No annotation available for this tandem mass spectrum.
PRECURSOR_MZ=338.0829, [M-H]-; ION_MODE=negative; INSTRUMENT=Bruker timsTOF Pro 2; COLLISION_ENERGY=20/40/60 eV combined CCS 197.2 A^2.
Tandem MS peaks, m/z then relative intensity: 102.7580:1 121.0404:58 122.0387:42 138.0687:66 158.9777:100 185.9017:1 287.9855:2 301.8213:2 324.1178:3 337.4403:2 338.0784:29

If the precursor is [M-H]-, then M = 338.0829 + 1.0073 = 339.0902 Da.
Candidates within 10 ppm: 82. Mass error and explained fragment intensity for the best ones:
C15H13N7OS -0.2 ppm, 96%
C9H12F3N7O4 -0.3 ppm, 96%
C16H19Cl2N3O -1.0 ppm, 96%
C10H17N3O10 -3.6 ppm, 96%
Coverage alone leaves C16H19Cl2N3O and C10H17N3O10 tied. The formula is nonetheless C16H19Cl2N3O (-1.0 ppm, RDBE 8).
Going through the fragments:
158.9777 C7H5Cl2-, loss of C9H13N3O
121.0404 C6H5N2O-, loss of C10H13Cl2N
Solution: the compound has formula C16H19Cl2N3O and SMILES CC(C)(Cc1ccc(Cl)cc1Cl)NC(=O)CCc1c[nH]cn1.
